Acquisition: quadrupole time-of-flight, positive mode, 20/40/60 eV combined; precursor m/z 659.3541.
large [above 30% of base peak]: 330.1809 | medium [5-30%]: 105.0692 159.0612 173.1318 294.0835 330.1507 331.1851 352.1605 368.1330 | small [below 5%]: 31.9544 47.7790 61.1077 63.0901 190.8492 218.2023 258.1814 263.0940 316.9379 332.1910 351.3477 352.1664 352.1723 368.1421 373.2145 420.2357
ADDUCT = [2M+H]+
NEUTRAL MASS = 329.1739
FORMULA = C18H23N3O3
FRAGMENTS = 330.1809 C18H24N3O3+, 173.1318 C13H17+, 105.0692 C8H9+
SMILES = Cc1ccc(C2C(C)CCCN2C(=O)Cn2nc(C)oc2=O)cc1
